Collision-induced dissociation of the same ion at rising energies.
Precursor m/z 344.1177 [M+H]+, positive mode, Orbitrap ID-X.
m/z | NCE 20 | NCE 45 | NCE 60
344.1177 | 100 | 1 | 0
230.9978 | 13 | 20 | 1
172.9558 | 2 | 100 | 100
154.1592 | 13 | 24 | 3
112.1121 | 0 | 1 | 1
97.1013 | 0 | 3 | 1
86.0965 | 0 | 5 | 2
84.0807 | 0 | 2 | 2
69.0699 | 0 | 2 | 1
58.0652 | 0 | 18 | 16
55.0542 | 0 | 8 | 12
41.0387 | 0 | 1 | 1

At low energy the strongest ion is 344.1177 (C17H24Cl2NO2+), but at high energy 172.9558 (C7H3Cl2O+) outgrows it.
- Neutral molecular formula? C17H23Cl2NO2
- Please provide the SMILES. CC(CN1C(C)CCCC1C)OC(=O)c1ccc(Cl)cc1Cl
